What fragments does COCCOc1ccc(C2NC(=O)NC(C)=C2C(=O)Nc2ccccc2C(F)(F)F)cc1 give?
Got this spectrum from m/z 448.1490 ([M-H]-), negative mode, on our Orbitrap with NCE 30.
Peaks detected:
405.1427 / 100 = C21H20F3N2O3-
160.0373 / 86 = C7H5F3N-
244.0971 / 65 = C14H14NO3-
41.9981 / 54 = CNO-
160.0761 / 41 = C10H10NO-
82.0293 / 28 = C4H4NO-
218.1180 / 25 = C13H16NO2-
448.1491 / 17 = C22H21F3N3O4-
364.1164 / 16
287.1032 / 6 = C15H15N2O4-
61.9878 / 5
336.1213 / 3
218.0813 / 3
261.1232 / 3
186.0920 / 2
